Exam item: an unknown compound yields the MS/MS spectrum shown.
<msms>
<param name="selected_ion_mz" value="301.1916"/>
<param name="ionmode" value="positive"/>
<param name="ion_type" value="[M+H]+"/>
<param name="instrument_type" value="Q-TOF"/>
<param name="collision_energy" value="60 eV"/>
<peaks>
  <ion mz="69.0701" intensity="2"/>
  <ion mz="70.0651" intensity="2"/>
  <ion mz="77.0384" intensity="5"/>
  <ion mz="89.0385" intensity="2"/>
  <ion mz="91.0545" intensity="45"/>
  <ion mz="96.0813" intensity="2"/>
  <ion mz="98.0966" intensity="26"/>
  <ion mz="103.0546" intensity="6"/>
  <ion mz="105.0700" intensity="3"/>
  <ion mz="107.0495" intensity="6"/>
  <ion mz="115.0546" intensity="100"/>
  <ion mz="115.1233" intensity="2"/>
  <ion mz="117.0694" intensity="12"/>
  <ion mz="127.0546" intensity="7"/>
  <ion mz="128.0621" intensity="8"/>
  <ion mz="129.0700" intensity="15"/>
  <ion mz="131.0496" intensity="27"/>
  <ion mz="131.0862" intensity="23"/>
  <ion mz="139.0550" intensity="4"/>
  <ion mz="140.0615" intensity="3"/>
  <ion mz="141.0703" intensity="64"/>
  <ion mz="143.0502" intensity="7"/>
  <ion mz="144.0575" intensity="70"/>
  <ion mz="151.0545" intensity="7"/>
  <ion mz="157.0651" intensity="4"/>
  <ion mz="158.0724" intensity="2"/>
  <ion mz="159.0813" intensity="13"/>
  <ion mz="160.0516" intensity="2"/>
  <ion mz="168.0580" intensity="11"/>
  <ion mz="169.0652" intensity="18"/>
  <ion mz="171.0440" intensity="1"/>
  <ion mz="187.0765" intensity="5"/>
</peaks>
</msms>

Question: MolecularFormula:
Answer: C18H24N2O2
Question: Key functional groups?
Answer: amide, primary amine, benzene ring, piperidine
Question: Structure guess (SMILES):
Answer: NCC1CCCN(C(=O)C2CC23CCOc2ccccc23)C1
